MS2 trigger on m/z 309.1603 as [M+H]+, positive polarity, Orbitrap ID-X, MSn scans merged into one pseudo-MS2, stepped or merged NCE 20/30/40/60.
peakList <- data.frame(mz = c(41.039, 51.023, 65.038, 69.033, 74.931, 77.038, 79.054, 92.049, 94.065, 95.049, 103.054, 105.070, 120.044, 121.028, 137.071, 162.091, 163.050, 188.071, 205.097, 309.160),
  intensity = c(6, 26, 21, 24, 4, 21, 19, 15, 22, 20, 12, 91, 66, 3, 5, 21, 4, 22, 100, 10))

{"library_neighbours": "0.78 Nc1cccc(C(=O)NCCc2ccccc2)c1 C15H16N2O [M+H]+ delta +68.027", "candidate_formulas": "C19H20N2O2 (+1.8 ppm), C11H21F5N2O2 (+2.3 ppm), C9H18F2N8O2 (+3.1 ppm), C9H21FN8OS (-4.2 ppm), C14H21ClN6 (+4.5 ppm); 15 CHNOPSFCl formulas within 5 ppm", "formula": "C19H20N2O2", "fragments": "205.097 C11H13N2O2+, 188.071 C11H10NO2+, 162.091 C10H12NO+, 120.044 C7H6NO+, 105.070 C8H9+, 94.065 C6H8N+, 69.033 C4H5O+, 51.023 C4H3+", "diagnostic_ions": "77.038 = phenyl", "smiles": "CC(NC(=O)c1ccc(NC(=O)C2CC2)cc1)c1ccccc1"}
